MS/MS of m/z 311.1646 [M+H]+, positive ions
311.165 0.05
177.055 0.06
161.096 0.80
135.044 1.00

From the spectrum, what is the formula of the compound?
C20H22O3
Which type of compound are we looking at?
Chalcones and dihydrochalcones
Q: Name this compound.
Avobenzone
Predicted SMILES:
C(=O)(CC(=O)c1ccc(C(C)(C)C)cc1)c1ccc(OC)cc1
Instrument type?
Orbitrap ID-X
Which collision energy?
NCE 30
